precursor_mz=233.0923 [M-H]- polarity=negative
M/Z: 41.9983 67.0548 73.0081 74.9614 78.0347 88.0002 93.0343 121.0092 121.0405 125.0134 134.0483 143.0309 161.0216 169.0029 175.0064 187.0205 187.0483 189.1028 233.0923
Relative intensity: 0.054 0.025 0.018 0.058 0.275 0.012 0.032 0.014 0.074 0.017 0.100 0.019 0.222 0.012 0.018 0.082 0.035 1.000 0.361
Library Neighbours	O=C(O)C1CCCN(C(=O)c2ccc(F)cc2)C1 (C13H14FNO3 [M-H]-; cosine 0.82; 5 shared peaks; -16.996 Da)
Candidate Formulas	C6H15N6O2P (+0.7 ppm), C7H14F4N2O2 (+1.9 ppm), C12H14N2O3 (-3.7 ppm); 6 CHNOPSFCl formulas within 5 ppm
Formula	C12H14N2O3
Precursor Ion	C12H13N2O3-
Fragments	189.1028 C11H13N2O-, 134.0483 C7H6N2O-, 78.0347 C5H4N-
Neutral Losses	CO2 (carbon dioxide) to 189.1028
Rdbe	7
Smiles	O=C(O)C1CCCN(C(=O)c2ccncc2)C1
Instrument	Orbitrap ID-X, MSn scans merged into one pseudo-MS2
Collision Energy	NCE 20/30/40/60 merged
